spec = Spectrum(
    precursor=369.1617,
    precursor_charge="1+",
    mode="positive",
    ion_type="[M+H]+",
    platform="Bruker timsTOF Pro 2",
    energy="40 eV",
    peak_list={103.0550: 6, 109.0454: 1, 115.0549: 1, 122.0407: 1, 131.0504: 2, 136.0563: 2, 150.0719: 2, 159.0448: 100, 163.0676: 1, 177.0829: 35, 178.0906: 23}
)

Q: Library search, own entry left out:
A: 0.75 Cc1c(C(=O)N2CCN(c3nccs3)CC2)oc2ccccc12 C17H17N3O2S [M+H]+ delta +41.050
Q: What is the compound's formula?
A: C21H21FN2O3
Q: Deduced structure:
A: COCc1c(C(=O)N2CCN(c3ccccc3F)CC2)oc2ccccc12
